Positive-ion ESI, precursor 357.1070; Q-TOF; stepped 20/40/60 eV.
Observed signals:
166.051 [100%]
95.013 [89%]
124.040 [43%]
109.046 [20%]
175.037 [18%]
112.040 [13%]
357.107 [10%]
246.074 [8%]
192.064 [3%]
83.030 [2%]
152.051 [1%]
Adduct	[M+H]+
Neutral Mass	356.0984
Precursor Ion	C16H16F3N2O4+
Fragments	246.074 C11H11F3NO2+; 192.064 C8H9F3NO+; 175.037 C8H6F3O+; 124.040 C6H6NO2+; 112.040 C5H6NO2+
Formula	C16H15F3N2O4
Rdbe	9
Groups	amide; benzene ring; furan; trifluoromethyl
Smiles	O=C(CCNC(=O)c1ccco1)NCc1ccccc1OC(F)(F)F
